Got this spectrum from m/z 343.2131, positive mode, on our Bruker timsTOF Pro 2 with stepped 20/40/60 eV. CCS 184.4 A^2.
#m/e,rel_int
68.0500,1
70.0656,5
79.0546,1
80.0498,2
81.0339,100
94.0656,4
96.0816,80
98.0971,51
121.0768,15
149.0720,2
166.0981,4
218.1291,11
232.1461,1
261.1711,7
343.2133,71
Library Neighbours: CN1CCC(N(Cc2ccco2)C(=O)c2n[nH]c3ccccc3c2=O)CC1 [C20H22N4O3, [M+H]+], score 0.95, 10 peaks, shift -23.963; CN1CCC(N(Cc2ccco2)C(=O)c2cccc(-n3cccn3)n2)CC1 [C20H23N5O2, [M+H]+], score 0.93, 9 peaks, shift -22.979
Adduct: [M+H]+
Formula: C19H26N4O2
Precursor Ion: C19H27N4O2+
Fragments: 261.1711 C14H21N4O+; 218.1291 C12H16N3O+; 121.0768 C7H9N2+; 98.0971 C6H12N+; 96.0816 C6H10N+; 94.0656 C6H8N+; 81.0339 C5H5O+; 70.0656 C4H8N+
Groups: amide; tertiary amine; pyridine; piperidine; furan
Name: 4-(dimethylamino)-N-[(furan-2-yl)methyl]-N-(1-methylpiperidin-4-yl)pyridine-2-carboxamide
Smiles: CN1CCC(N(Cc2ccco2)C(=O)c2cc(N(C)C)ccn2)CC1
